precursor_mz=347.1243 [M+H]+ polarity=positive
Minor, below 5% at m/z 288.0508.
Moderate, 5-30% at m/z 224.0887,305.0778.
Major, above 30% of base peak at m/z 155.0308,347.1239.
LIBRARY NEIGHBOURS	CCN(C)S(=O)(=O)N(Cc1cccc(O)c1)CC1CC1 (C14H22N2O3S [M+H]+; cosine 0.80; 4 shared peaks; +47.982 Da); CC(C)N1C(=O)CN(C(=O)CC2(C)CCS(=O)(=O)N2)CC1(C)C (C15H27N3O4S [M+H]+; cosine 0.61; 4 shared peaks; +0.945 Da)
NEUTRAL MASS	346.1163
FORMULA	C15H20F2N2O3S
PRECURSOR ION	C15H21F2N2O3S+
FRAGMENTS	305.0778 C12H15F2N2O3S+; 288.0508 C12H12F2NO3S+; 224.0887 C12H12F2NO+; 155.0308 C8H5F2O+
NEUTRAL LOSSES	C3H6 (propene) to 305.0778
SMILES	CC(C)NS(=O)(=O)C1CCN(C(=O)c2ccc(C(F)F)cc2)C1
INSTRUMENT	Bruker timsTOF Pro 2
COLLISION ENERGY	20 eV
CCS	179.4
